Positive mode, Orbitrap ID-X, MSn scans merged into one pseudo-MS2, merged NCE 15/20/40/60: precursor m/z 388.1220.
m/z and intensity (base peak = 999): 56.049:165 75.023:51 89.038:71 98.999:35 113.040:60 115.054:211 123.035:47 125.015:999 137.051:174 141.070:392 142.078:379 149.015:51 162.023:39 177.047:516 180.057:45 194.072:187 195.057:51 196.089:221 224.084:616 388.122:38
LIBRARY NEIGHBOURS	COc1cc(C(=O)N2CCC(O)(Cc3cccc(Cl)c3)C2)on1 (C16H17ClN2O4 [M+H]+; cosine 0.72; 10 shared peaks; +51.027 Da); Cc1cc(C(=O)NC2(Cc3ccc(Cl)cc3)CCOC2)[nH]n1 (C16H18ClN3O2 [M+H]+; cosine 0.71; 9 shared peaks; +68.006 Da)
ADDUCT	[M+H]+
FORMULA	C20H19ClFN3O2
RDBE	12
SMILES	c1cc(-c2noc(CNC3(Cc4ccc(Cl)cc4)CCOC3)n2)ccc1F
